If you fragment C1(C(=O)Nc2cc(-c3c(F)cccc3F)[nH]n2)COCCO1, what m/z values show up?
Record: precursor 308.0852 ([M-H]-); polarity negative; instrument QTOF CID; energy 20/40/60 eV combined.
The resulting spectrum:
m/z: 308.086; Int: 1000,
m/z: 194.054; Int: 777,
m/z: 220.033; Int: 388,
m/z: 264.059; Int: 172,
m/z: 119.031; Int: 48,
m/z: 206.053; Int: 28
